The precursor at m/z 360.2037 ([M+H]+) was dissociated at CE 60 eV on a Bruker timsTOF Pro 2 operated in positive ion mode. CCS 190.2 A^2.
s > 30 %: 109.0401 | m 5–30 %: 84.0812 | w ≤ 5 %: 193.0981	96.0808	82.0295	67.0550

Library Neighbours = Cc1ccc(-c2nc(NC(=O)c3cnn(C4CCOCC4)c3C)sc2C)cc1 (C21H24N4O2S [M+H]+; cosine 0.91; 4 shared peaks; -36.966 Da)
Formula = C18H25N5O3
Precursor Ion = C18H26N5O3+
Fragments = 109.0401 C5H5N2O+, 84.0812 C5H10N+
Smiles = Cc1c(C(=O)NC2CCCC2Oc2cn[nH]c2)cnn1C1CCOCC1
